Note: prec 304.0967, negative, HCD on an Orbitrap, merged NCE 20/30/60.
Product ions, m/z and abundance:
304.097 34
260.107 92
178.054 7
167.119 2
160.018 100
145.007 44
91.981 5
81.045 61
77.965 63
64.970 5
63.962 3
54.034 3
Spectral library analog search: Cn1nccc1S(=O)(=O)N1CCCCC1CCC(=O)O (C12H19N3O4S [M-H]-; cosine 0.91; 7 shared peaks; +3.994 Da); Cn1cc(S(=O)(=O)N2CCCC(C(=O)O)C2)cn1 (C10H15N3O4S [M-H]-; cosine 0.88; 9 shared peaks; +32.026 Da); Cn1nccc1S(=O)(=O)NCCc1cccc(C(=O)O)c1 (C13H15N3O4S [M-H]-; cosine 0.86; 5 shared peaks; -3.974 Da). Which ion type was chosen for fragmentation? [M-H]-. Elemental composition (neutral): C11H19N3O5S. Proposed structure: c1(S(=O)(=O)NCC(C)(O)C(C)C)cnn(CC(=O)O)c1.
